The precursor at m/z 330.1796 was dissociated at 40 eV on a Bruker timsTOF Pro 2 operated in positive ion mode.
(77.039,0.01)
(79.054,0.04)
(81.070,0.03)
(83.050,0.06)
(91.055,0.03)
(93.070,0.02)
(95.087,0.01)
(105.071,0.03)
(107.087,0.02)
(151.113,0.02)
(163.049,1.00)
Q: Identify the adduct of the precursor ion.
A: [M+H]+
Q: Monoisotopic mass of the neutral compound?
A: 329.1715
Q: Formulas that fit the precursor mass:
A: C11H28FN5OS2 (+1.2 ppm), C16H22F3N3O (+2.5 ppm), C9H25FN7O3P (-5.3 ppm), C13H29ClFN3OS (+5.9 ppm); 33 CHNOPSFCl formulas within 10 ppm
Q: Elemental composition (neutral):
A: C16H22F3N3O
Q: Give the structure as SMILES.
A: Cn1cc(CNC2C3CCOC3C23CCCC3)c(C(F)(F)F)n1
